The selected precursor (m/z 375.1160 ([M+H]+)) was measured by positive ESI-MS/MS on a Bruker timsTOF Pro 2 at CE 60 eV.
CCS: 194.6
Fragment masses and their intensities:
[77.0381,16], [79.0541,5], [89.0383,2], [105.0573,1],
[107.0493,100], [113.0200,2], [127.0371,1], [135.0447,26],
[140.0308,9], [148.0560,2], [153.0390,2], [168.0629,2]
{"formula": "C19H16F2N2O4", "smiles": "O=C(O)c1ccc(CNC(=O)C2CCN(c3ccc(F)c(F)c3)C2=O)cc1"}
